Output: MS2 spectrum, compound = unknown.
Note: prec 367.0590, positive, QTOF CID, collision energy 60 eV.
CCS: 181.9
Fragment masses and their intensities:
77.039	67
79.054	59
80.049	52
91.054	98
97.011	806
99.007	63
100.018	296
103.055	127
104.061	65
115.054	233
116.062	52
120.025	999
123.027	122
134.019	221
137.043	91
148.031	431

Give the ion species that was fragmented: [M+H]+
Elemental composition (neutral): C16H15FN2O3S2
Structure, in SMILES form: N#Cc1cc(F)ccc1S(=O)(=O)N1CC(CO)C(c2ccsc2)C1
